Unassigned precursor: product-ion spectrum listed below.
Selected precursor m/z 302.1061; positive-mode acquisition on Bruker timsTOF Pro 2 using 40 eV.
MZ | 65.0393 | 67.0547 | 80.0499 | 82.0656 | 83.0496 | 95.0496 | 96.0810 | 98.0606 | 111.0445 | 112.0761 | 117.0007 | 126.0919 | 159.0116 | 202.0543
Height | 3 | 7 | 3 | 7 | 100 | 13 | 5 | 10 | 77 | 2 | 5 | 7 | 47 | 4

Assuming [M+H]+, what neutral mass results? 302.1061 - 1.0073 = 301.0988 Da.
Candidates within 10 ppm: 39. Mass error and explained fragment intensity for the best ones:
C11H13F2N5O3 +0.6 ppm, 98%
C13H19NO5S +1.4 ppm, 100%
C15H16N3O2P +2.7 ppm, 98%
C11H18F3NO3S +9.5 ppm, 100%
Fragment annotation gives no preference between C13H19NO5S and C11H18F3NO3S; C13H19NO5S is the formula (+1.4 ppm, RDBE 5).
Fragment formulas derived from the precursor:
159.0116 C6H7O3S+, loss of C7H13NO2
126.0919 C7H12NO+, loss of C6H8O4S
111.0445 C6H7O2+, loss of C7H13NO3S
98.0606 C5H8NO+, loss of C8H12O4S
95.0496 C6H7O+, loss of C7H13NO4S
83.0496 C5H7O+, loss of C8H13NO4S
82.0656 C5H8N+, loss of C8H12O5S
Product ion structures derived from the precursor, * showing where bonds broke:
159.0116 *S(=O)(=O)c1cc(C)oc1C
111.0445 *COCC1(*)CCOC1
95.0496 *c1cc(C)oc1C
83.0496 *CC1(*)CCOC1
Everything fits C12(CCOC1)COCCN2S(=O)(=O)c1cc(C)oc1C, a C13H19NO5S molecule.
